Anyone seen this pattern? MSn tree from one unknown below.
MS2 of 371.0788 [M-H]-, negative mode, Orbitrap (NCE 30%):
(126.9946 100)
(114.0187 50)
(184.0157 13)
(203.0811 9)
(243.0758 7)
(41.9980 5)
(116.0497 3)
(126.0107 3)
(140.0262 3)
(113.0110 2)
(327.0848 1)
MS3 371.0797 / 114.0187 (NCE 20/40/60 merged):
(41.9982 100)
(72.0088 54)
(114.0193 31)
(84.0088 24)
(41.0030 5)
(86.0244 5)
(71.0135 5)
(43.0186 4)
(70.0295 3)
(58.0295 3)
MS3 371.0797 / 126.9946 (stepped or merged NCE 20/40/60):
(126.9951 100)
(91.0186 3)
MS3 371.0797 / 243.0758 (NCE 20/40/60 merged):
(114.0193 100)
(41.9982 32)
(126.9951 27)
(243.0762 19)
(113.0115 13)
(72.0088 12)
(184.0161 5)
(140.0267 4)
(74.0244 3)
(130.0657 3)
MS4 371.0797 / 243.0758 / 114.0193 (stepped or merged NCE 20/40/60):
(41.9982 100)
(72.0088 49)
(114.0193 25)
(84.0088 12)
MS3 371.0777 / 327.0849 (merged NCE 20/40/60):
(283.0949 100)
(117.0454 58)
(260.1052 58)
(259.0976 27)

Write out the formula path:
C19H16ClN2O4-, minus C15H12ClNO gives C4H4NO3-
C19H16ClN2O4-, minus C6H5ClO gives C13H11N2O3-, minus C9H7N gives C4H4NO3-
1. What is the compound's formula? C19H17ClN2O4
2. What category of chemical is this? Organic acids and derivatives > Carboxylic acids and derivatives > Amino acids, peptides, and analogues
3. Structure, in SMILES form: O=C(COc1ccc(Cl)cc1)NC(Cc1c[nH]c2ccccc12)C(=O)O
